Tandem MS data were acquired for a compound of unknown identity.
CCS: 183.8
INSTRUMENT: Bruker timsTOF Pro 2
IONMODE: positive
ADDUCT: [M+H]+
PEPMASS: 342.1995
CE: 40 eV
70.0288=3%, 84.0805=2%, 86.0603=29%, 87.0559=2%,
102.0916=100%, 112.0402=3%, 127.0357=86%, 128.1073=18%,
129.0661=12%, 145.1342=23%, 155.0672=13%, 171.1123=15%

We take [M+H]+, so the intact neutral weighs 342.1995 - 1.0073 = 341.1922 Da.
My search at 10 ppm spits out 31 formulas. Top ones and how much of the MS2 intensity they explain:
C12H31N5O2S2 +0.9 ppm, 89%
C17H25F2N3O2 +2.2 ppm, 94%
C10H28N7O4P -5.3 ppm, 67%
C13H32N3O3PS +5.9 ppm, 62%
Selected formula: C17H25F2N3O2 (error +2.2 ppm, RDBE 6).
Proposed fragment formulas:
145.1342 C7H17N2O+, loss of C10H9F2NO
128.1073 C7H14NO+, loss of C10H12F2N2O
127.0357 C7H5F2+, loss of C10H21N3O2
102.0916 C5H12NO+, loss of C12H14F2N2O
86.0603 C4H8NO+, loss of C13H18F2N2O
Substructures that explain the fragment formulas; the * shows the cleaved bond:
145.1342 *NC(C)CC(=O)NC(C)C
128.1073 *C(C)CC(=O)NC(C)C
127.0357 *C(*)c1cc(F)ccc1F
102.0916 *CC(=O)NC(C)C
Structure: CCC(NC(=O)NC(C)CC(=O)NC(C)C)c1cc(F)ccc1F (C17H25F2N3O2).
